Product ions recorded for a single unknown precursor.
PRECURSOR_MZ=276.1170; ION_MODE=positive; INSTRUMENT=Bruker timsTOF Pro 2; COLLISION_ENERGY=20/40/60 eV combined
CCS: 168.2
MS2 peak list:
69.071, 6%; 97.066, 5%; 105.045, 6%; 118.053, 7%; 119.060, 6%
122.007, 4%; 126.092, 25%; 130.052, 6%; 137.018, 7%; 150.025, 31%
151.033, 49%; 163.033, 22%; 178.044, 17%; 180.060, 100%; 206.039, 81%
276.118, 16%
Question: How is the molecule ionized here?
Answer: [M+H]+
Question: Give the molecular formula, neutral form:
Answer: C14H17N3OS
Question: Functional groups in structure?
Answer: amide; aniline nitrogen; nitrile; thiophene
Question: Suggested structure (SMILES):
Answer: CC(C(=O)N1CCc2c(sc(N)c2C#N)C1)C1CC1
